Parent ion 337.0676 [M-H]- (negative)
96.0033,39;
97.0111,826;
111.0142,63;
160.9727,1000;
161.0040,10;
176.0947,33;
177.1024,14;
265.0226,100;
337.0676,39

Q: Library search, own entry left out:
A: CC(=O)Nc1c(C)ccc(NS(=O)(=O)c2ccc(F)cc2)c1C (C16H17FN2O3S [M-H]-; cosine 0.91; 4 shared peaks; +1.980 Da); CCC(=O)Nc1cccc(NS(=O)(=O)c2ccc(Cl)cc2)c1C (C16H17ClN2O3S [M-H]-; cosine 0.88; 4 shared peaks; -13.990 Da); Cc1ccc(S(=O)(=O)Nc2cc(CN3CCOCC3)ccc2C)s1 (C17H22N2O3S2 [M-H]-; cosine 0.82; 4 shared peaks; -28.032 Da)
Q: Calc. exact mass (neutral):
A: 338.0759
Q: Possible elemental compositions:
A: C9H15ClN6O6 (+2.1 ppm), C12H14ClF3N4O2 (-2.5 ppm), C15H18N2O3S2 (-3.0 ppm), C13H18ClF2N2O2P (-4.1 ppm); 54 CHNOPSFCl formulas within 5 ppm
Q: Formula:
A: C15H18N2O3S2
Q: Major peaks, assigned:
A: 265.0226 C12H11NO2S2-, 176.0947 C10H12N2O-, 160.9727 C5H5O2S2-, 111.0142 C5H5NS-, 97.0111 C5H5S-, 96.0033 C5H4S-
Q: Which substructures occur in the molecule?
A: amide; aniline nitrogen; sulfonamide; benzene ring; thiophene
Q: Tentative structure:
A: Cc1ccc(S(=O)(=O)Nc2ccc(CC(=O)N(C)C)cc2)s1
Q: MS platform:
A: Orbitrap ID-X
Q: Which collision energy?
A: 60% (normalized)
